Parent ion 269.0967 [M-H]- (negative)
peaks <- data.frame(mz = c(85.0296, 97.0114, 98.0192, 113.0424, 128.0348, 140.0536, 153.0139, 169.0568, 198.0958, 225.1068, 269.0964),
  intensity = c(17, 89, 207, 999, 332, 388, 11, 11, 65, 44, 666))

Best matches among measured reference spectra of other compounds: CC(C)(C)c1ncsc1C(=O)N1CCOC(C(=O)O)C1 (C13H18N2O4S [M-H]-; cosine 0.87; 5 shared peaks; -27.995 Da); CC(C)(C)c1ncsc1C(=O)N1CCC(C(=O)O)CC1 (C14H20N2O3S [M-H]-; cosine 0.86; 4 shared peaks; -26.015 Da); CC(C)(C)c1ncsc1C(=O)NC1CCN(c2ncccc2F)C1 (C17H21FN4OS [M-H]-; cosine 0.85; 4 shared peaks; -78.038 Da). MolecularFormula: C12H18N2O3S. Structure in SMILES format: CCC(NC(=O)c1scnc1C(C)(C)C)C(=O)O. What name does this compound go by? 2-[(4-tert-butyl-1,3-thiazol-5-yl)formamido]butanoic acid. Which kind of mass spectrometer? Bruker timsTOF Pro 2. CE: stepped 20/40/60 eV. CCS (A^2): 233.3.
